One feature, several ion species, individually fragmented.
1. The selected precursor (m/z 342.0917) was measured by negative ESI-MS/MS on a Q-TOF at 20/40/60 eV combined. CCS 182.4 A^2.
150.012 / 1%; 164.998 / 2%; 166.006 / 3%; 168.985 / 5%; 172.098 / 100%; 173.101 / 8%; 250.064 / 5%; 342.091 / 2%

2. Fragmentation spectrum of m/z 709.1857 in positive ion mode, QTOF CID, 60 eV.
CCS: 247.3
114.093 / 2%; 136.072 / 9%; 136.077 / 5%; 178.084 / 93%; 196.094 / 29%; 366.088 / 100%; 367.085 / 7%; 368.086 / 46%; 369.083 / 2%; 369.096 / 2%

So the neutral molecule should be 343.0990 from 342.0917 as [M-H]-; 343.0982 from 709.1857 as [2M+Na]+.
Best-fit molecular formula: C16H19ClFNO4
Dominant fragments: from the [2M+Na]+ precursor, 366.088 C16H19ClFNNaO4+, 196.094 C8H15NNaO3+, 178.084 C8H13NNaO2+, 136.072 C6H11NNaO+
Any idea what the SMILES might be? O=C(O)CCN(CC1CCCO1)C(=O)Cc1c(F)cccc1Cl
